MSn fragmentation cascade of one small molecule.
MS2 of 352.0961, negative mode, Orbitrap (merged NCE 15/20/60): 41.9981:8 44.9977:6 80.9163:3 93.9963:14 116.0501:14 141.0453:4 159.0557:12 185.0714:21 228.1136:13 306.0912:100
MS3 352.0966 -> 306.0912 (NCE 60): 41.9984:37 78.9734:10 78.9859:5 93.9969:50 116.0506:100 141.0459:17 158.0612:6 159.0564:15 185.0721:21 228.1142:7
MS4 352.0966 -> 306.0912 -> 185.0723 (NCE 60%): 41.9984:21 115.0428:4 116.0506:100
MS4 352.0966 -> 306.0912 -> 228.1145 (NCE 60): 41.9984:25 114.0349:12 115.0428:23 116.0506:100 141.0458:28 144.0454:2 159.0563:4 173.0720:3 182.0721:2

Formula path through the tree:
C15H18N3O5S- -(CH2O2)-> C14H16N3O3S- -(C3H7NO2S)-> C11H9N2O-
C15H18N3O5S- -(CH2O2)-> C14H16N3O3S- -(CH2O2S)-> C13H14N3O-
ADDUCT: [M+HCOO]-
FORMULA: C14H17N3O3S
SMILES: CS(=O)(=O)N1CCN(C(=O)c2cccc3cc[nH]c23)CC1
